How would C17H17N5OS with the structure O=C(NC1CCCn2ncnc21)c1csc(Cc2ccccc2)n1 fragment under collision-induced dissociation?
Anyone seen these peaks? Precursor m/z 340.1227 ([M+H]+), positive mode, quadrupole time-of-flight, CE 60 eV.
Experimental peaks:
++ (5–30 %):
202.032 [C11H8NOS+]	174.036 [C10H8NS+]	173.029 [C10H7NS+]	147.027	130.066	123.027	120.056 [C6H6N3+]	78.035 [C5H4N+]	68.051 [C4H6N+]
+++ (> 30 %):
134.019	122.072 [C6H8N3+]	91.055 [C7H7+]
